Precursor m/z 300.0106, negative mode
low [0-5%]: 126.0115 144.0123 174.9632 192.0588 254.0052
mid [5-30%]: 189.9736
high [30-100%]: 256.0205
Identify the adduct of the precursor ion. [M-H]-
MONOISOTOPIC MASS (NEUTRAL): 301.0176
MolecularFormula: C12H12ClNO4S
Note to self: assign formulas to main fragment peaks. 256.0205 C11H11ClNO2S-, 189.9736 C6H5ClNO2S-
Which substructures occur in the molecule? carboxylic acid; sulfonamide; benzene ring; aryl chloride
What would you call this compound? 4-chloro-2-[(cyclopent-2-en-1-yl)sulfamoyl]benzoic acid
Structure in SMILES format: O=C(O)c1ccc(Cl)cc1S(=O)(=O)NC1C=CCC1
Instrument: Bruker timsTOF Pro 2
CE: 20 eV
Collision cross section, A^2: 232.8
